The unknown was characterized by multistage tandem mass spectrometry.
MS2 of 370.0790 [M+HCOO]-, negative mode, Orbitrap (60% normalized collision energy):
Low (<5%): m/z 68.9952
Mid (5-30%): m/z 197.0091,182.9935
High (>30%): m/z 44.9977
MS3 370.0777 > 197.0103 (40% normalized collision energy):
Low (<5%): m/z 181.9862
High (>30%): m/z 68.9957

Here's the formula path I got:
C13H16ClF3N3O4- -(C7H11NO4)-> C6H5ClF3N2-
Formula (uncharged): C12H15ClF3N3O2
Deduced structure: c1(C)c(Cl)c(C(F)(F)F)nn1CC(=O)NCC1CCCO1
